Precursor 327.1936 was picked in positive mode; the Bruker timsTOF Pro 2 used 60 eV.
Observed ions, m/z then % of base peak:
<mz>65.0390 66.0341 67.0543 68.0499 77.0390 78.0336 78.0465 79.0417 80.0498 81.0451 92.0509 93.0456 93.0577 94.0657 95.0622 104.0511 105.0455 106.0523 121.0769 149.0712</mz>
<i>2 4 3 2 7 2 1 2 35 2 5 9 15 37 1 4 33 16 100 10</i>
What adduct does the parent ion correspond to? [M+H]+. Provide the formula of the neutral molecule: C17H22N6O. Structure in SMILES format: Cn1ncc(C(=O)N2CCCN(c3cccnn3)CC2)c1C1CC1.
